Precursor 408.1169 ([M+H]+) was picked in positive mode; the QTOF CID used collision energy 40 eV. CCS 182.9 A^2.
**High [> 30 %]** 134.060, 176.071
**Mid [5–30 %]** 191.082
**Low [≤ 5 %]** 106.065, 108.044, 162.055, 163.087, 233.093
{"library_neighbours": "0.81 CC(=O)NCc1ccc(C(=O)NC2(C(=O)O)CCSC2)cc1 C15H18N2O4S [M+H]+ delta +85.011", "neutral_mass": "407.1093", "candidate_formulas": "C14H22N3O9P (+0.6 ppm), C19H16F3N3O4 (+0.8 ppm), C13H22Cl2F3N5O2 (-1.6 ppm), C16H29Cl2F2NS2 (+2.4 ppm), C10H20ClF2N7O6 (-8.7 ppm); 176 CHNOPSFCl formulas within 10 ppm", "formula": "C19H16F3N3O4", "precursor_ion": "C19H17F3N3O4+", "rdbe": "12", "smiles": "CC(=O)N1CC(C(=O)NCC(=O)Nc2ccc(F)c(F)c2F)Oc2ccccc21"}
